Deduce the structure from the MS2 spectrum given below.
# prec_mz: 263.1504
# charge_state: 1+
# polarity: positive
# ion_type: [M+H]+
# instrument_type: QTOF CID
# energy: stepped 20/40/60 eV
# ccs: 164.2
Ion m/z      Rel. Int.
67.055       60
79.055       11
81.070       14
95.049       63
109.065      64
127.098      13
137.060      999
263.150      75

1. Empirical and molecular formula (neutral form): C13H18N4O2
2. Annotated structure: c1(C)c(C)oc(C)c1C(=O)NCc1nncn1CC
